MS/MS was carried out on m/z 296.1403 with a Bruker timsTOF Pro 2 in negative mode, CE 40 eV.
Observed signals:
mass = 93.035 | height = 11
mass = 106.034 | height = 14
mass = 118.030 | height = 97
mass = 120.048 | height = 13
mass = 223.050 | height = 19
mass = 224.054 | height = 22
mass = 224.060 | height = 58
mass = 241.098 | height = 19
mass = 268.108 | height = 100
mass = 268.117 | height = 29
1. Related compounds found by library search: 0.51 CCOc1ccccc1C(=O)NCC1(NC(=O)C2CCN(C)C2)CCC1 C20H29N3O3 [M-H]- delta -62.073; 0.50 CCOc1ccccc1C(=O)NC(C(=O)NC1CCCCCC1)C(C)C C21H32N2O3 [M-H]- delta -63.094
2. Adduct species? [M-H]-
3. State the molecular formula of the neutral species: C17H19N3O2
4. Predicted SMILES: c1cccc2c1OCCC2NC(=O)c1ccnc(N(C)C)c1
